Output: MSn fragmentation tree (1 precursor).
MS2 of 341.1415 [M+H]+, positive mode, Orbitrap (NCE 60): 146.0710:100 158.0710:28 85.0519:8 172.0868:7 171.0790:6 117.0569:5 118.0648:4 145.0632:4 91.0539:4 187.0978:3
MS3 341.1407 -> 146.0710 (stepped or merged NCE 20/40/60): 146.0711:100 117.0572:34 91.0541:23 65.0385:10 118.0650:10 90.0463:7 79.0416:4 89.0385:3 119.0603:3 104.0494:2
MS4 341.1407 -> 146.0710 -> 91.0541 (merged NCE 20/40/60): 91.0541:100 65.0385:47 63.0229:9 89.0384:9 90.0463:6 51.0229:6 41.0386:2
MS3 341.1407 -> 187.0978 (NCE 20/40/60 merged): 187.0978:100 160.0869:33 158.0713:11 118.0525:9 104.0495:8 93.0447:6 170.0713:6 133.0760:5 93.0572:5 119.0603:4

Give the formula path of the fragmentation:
C18H18FN4O2+ -(C10H10FNO2)-> C8H8N3+ -(CHN3)-> C7H7+
C18H18FN4O2+ -(C8H7FO2)-> C10H11N4+
Formula: C18H17FN4O2
Smiles: O=C(COc1ccc(F)cc1)NCCn1cc(-c2ccncc2)cn1
Name: 2-(4-fluorophenoxy)-N-{2-[4-(pyridin-4-yl)-1H-pyrazol-1-yl]ethyl}acetamide
